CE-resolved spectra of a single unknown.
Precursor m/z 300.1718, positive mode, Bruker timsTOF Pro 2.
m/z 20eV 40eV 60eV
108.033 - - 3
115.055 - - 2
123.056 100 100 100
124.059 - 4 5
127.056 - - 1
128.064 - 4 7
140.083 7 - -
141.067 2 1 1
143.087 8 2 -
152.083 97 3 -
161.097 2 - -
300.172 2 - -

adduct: [M+H]+
fragments: 152.083 C7H10N3O+, 123.056 C6H7N2O+
formula: C17H21N3O2
smiles: CCc1cc(C(=O)NCC2CCOC2c2ccccc2)[nH]n1
